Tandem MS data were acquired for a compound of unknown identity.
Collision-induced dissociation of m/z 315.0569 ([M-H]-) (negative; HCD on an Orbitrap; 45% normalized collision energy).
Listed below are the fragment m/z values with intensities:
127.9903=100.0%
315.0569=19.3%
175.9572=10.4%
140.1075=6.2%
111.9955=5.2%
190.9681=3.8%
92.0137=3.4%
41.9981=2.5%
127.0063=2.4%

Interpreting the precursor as [M-H]- gives M = 315.0569 + 1.0073, i.e. 316.0642 Da.
Accurate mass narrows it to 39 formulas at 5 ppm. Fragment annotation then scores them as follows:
C8H18Cl2N6OS +0.6 ppm, 90%
C7H18ClN6O2PS +1.2 ppm, 95%
C12H17N2O4PS -1.5 ppm, 100%
C13H17ClN2O3S -2.1 ppm, 100%
C13H17ClN2O3S or C12H17N2O4PS? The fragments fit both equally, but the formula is C13H17ClN2O3S (-2.1 ppm, RDBE 6).
Main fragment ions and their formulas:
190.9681 C5H4ClN2O2S-, loss of C8H12O
175.9572 C5H3ClNO2S-, loss of C8H13NO
140.1075 C8H14NO-, loss of C5H2ClNO2S
111.9955 C5H3ClN-, loss of C8H13NO3S
Assign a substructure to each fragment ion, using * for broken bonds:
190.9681 *NS(=O)(=O)c1cncc(Cl)c1
175.9572 *S(=O)(=O)c1cncc(Cl)c1
140.1075 *NC(=O)C1CCCC1(C)C
111.9955 *c1cncc(Cl)c1
Assigned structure CC1(C)CCCC1C(=O)NS(=O)(=O)c1cncc(Cl)c1; molecular formula C13H17ClN2O3S.
